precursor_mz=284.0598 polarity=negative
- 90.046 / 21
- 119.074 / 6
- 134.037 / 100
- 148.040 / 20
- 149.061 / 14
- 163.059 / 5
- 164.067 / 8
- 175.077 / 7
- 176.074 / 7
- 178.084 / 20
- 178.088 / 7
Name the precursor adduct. [M-H]-
Possible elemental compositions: C12H15NO5S (-0.1 ppm), C7H16ClN5O3S (+2.9 ppm), C13H8FN5O2 (+3.1 ppm), C13H16FNOS2 (+4.7 ppm), C7H10F3N5O4 (-5.0 ppm); 35 CHNOPSFCl formulas within 10 ppm
Composition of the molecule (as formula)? C12H15NO5S
Name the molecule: methyl 4-[(ethylcarbamoyl)methanesulfonyl]benzoate
What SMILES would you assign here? C(C)NC(=O)CS(=O)(=O)c1ccc(C(=O)OC)cc1
MS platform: Bruker timsTOF Pro 2
Energy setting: 40 eV
Collision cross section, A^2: 171.0
